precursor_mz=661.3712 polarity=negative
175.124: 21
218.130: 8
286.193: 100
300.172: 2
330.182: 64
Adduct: [2M-H]-
Neutral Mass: 331.1896
Formula: C18H25N3O3
Fragments: 330.182 C18H24N3O3-; 286.193 C17H24N3O-; 175.124 C11H15N2-
Smiles: CC1CCCCN1c1cc(C(=O)N2CCC(C)(C(=O)O)C2)ccn1
Instrument: Bruker timsTOF Pro 2
Collision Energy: 60 eV
Ccs: 264.1
